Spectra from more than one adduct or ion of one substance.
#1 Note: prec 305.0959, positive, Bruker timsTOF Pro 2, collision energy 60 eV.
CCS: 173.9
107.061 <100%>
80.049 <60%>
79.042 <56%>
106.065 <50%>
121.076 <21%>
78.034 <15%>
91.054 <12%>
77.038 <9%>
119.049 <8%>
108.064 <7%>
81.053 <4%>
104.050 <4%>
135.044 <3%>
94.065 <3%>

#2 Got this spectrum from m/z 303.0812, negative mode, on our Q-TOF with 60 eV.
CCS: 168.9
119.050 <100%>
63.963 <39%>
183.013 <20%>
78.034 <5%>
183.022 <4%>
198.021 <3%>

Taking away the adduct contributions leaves 304.0886 from 305.0959 as [M+H]+; 304.0885 from 303.0812 as [M-H]-.
Q: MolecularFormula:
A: C15H16N2O3S
Q: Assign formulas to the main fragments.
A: from the [M+H]+ precursor, 121.076 C7H9N2+, 107.061 C6H7N2+, 106.065 C7H8N+, 80.049 C5H6N+, 79.042 C5H5N+
Q: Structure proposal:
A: CC(NS(=O)(=O)c1ccc2c(c1)CCO2)c1cccnc1
Q: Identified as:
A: N-[1-(pyridin-3-yl)ethyl]-2,3-dihydro-1-benzofuran-5-sulfonamide
